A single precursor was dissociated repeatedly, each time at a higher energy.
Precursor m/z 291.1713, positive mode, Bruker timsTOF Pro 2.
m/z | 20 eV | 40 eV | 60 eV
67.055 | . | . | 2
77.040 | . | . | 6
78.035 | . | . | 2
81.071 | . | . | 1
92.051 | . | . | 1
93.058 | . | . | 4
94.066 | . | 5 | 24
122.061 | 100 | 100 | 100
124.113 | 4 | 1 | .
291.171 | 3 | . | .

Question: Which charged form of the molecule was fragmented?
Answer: [M+H]+
Question: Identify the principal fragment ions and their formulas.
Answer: 122.061 C7H8NO+; 94.066 C6H8N+
Question: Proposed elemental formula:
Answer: C16H22N2O3
Question: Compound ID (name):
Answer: 1-(1,5-dimethyl-1H-pyrrole-2-carbonyl)-octahydro-1H-indole-2-carboxylic acid
Question: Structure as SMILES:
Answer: Cc1ccc(C(=O)N2C(C(=O)O)CC3CCCCC32)n1C
